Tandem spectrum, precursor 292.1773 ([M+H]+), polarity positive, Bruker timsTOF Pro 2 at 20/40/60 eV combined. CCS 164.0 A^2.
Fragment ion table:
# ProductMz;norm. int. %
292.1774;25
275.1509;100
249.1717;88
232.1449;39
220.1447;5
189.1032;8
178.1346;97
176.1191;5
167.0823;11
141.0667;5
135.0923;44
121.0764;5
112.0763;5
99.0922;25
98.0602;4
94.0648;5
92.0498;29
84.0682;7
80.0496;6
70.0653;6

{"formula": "C14H21N5O2", "smiles": "C(N)(=O)NCCC(=O)N1CCN(Cc2ccccn2)CC1"}
